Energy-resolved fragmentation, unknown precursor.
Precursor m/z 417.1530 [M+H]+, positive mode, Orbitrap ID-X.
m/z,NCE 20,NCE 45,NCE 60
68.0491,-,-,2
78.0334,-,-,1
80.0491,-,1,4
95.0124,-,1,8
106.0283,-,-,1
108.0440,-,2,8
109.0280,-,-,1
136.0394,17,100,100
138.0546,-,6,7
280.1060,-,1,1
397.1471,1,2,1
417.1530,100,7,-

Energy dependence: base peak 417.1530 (C21H20F3N4O2+) at low CE -> 136.0394 (C7H6NO2+) at high CE.
Question: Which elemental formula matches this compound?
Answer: C21H19F3N4O2
Question: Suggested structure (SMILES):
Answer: COc1ccc(C(=O)N2CCCn3nc(-c4ccc(C(F)(F)F)cc4)cc3C2)cn1
Question: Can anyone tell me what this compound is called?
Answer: 2-METHOXY-5-{2-[4-(TRIFLUOROMETHYL)PHENYL]-4H,5H,6H,7H,8H-PYRAZOLO[1,5-A][1,4]DIAZEPINE-5-CARBONYL}PYRIDINE
